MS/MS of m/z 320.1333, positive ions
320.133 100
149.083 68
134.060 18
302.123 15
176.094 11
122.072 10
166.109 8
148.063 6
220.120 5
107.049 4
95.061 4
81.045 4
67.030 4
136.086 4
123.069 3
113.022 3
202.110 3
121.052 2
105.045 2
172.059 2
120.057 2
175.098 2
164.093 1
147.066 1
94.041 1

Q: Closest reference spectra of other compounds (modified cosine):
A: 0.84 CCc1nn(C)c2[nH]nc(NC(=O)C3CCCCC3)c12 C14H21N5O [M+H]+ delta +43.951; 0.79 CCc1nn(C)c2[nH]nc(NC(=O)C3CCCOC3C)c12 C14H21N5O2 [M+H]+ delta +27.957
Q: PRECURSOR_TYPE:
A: [M+H]+
Q: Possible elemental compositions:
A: C14H20ClF2N3O (-0.9 ppm), C12H16F3N5O2 (+1.3 ppm), C15H15F2N5O (+4.9 ppm), C11H22N5O2PS (+8.9 ppm), C11H18FN5O5 (-9.9 ppm); 40 CHNOPSFCl formulas within 10 ppm
Q: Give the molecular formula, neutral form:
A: C12H16F3N5O2
Q: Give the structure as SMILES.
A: CCc1nn(C)c2[nH]nc(NC(=O)CCOCC(F)(F)F)c12
Q: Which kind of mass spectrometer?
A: Bruker timsTOF Pro 2
Q: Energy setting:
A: 20/40/60 eV combined
Q: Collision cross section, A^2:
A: 170.3
